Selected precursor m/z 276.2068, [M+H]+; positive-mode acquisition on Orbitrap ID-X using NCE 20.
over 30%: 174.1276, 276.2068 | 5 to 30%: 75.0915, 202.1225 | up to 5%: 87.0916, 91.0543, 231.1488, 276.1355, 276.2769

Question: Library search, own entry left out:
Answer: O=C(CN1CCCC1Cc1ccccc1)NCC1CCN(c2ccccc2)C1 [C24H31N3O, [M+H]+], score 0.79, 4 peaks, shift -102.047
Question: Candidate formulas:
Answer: C16H25N3O (-0.9 ppm), C9H22FN9 (+4.7 ppm)
Question: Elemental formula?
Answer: C16H25N3O
Question: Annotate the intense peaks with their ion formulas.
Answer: 202.1225 C13H16NO+, 174.1276 C12H16N+, 75.0915 C3H11N2+
Question: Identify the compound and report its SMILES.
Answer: CN(C)N(C)C(=O)C1(Cc2ccccc2)CCCNC1
